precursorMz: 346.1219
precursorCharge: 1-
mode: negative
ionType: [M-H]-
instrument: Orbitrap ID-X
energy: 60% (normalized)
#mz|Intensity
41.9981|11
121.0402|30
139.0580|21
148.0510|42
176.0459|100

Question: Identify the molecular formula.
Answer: C17H21N3O3S
Question: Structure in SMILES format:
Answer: O=C(c1cnn(-c2ccccc2)c1)N1CCCC(S(C)(=O)=O)CC1
